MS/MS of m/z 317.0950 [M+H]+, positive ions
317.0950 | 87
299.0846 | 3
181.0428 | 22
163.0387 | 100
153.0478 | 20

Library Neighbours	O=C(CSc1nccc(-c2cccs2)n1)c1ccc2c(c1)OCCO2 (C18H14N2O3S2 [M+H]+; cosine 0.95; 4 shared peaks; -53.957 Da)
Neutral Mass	316.0882
Formula	C16H16N2O3S
Precursor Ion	C16H17N2O3S+
Fragments	181.0428 C8H9N2OS+; 163.0387 C9H7O3+; 153.0478 C7H9N2S+
Groups	ketone; thioether; benzene ring; pyrimidine
Smiles	Cc1cc(C)nc(SCC(=O)c2ccc3c(c2)OCCO3)n1
Name	1-(2,3-dihydro-1,4-benzodioxin-6-yl)-2-[(4,6-dimethyl-2-pyrimidinyl)sulfanyl]ethanone
Instrument	Orbitrap ID-X
Collision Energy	20% (normalized)
